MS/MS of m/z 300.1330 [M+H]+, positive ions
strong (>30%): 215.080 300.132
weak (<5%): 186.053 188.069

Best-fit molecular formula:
C14H16F3N3O
Top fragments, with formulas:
215.080 C10H10F3N2+
Putative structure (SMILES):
C=CCNC(=O)CN1CCc2ncc(C(F)(F)F)cc2C1
Instrument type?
Bruker timsTOF Pro 2
Energy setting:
20 eV
